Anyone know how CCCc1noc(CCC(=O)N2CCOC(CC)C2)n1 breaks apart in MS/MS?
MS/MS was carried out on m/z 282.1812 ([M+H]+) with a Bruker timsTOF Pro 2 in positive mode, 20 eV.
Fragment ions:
{85.0762:0.170 C4H9N2+ | 86.0601:0.059 C4H8NO+ | 116.1074:0.240 C6H14NO+ | 125.0353:0.259 C5H5N2O2+ | 126.0553:0.034 C6H8NO2+ | 139.0873:0.526 C7H11N2O+ | 167.0822:0.481 C8H11N2O2+ | 170.1180:0.060 C9H16NO2+ | 198.1132:0.646 | 210.1244:0.048 C10H16N3O2+ | 264.1711:0.114 C14H22N3O2+ | 282.1818:1.000 C14H24N3O3+}
